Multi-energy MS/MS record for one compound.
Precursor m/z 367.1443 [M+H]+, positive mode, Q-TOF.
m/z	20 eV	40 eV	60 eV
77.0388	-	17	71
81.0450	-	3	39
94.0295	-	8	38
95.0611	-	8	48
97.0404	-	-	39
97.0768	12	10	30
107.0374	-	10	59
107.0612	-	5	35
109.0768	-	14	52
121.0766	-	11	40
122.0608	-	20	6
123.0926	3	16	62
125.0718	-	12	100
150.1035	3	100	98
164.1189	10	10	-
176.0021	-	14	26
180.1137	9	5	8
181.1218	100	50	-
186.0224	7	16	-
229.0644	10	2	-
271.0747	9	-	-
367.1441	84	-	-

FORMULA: C16H22N4O4S
SMILES: CCOc1ccc(S(=O)(=O)N2CCOC(c3cnn(CC)c3)C2)cn1
NAME: 4-[(6-ethoxypyridin-3-yl)sulfonyl]-2-(1-ethyl-1H-pyrazol-4-yl)morpholine
